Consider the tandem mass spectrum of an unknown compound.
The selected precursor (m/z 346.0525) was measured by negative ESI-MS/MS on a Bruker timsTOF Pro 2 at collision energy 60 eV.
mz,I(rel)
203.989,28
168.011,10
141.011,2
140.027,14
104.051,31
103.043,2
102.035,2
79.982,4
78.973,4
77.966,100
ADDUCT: [M-H]-
FORMULA: C14H18ClNO5S
GROUPS: carboxylic acid; sulfonamide; benzene ring; aryl chloride
SMILES: Cc1ccc(S(=O)(=O)NC2(CC(=O)O)CCOCC2)c(Cl)c1
